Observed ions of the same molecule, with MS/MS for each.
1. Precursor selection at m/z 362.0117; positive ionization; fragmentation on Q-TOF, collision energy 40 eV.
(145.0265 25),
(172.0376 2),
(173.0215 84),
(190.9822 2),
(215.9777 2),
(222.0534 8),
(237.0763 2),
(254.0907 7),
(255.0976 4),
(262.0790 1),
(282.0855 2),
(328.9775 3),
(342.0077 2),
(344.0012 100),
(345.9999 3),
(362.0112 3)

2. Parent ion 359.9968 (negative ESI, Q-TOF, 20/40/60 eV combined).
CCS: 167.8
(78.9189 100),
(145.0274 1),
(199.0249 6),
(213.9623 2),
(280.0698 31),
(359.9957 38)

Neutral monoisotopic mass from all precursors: 361.0044 from 362.0117 as [M+H]+; 361.0041 from 359.9968 as [M-H]-.
Formula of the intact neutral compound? C13H11BrF3N3O
List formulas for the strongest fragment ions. from the [M+H]+ precursor, 344.0012 C13H10BrF3N3+; 255.0976 C12H12F3N3+; 254.0907 C12H11F3N3+; 173.0215 C8H4F3O+; 145.0265 C7H4F3+
Structure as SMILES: CCc1n[nH]c(NC(=O)c2cccc(C(F)(F)F)c2)c1Br
